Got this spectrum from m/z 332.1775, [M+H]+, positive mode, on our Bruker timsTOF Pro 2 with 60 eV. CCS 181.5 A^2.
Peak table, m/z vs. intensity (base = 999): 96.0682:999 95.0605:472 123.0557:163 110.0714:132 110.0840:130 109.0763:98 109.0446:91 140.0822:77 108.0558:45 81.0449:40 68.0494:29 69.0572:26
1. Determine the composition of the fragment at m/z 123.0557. C6H7N2O+
2. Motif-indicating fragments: 109.0446 = fluorobenzyl
3. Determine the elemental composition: C18H22FN3O2
4. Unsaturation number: 9
5. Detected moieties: amide, benzene ring, imidazole, aryl fluoride
6. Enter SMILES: Cc1ncn(C)c1C(=O)NCC1(c2ccc(F)cc2)CCOCC1
